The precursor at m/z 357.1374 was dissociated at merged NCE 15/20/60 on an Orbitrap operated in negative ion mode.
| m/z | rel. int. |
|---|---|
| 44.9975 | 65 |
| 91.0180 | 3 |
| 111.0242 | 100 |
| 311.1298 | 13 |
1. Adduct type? [M+HCOO]-
2. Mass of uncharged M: 312.1386
3. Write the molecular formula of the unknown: C17H17FN4O
4. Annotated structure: Fc1ccc(OCCNc2nccn3nc(C4CC4)cc23)cc1
5. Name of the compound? 2-cyclopropyl-N-[2-(4-fluorophenoxy)ethyl]pyrazolo[1,5-a]pyrazin-4-amine
